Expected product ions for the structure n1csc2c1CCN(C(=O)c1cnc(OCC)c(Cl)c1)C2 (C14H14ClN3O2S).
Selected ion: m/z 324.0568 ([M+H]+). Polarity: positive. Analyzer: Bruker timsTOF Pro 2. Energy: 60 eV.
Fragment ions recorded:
STRONG (above 30% of base peak):
155.985; 112.022
MEDIUM (5-30%):
127.990; 99.996; 97.011; 85.011; 72.985
WEAK (below 5%):
139.033
CCS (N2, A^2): 183.3
